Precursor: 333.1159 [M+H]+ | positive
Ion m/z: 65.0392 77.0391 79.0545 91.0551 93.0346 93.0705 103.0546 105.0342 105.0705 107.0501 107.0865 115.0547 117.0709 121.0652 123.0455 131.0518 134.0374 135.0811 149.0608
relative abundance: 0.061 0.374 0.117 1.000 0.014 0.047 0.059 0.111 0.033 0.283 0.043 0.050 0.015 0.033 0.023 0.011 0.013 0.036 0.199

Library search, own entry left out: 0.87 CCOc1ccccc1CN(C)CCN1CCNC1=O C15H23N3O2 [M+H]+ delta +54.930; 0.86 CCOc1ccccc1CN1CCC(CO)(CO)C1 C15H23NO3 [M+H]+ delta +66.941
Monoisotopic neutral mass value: 332.1082
Possible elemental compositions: C8H16ClF3N8O (-0.4 ppm), C17H18FN2O2P (-1.1 ppm), C18H20O4S (+1.2 ppm), C16H19F3O2S (+8.5 ppm); 75 CHNOPSFCl formulas within 10 ppm
Which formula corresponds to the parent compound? C18H20O4S
Write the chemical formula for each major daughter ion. 107.0501 C7H7O+; 91.0551 C7H7+; 77.0391 C6H5+
In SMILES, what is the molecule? c1cccc(OCC)c1CS(=O)Cc1cccc2c1OCCO2
Instrument: Bruker timsTOF Pro 2
Energy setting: 60 eV
Collision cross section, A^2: 171.8
